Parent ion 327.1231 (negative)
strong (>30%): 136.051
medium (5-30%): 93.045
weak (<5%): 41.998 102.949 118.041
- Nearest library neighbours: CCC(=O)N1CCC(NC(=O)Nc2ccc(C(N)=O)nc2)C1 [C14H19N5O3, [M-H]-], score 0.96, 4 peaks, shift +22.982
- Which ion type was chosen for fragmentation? [M+Cl]-
- What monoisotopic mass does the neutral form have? 292.1535
- Molecular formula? C14H20N4O3
- MS2 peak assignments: 136.051 C6H6N3O-, 93.045 C5H5N2-, 41.998 CNO-
- Structure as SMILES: CC1(C)CC(NC(=O)Nc2ccc(C(N)=O)nc2)CCO1
- Which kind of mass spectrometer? Orbitrap ID-X
- Which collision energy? NCE 60
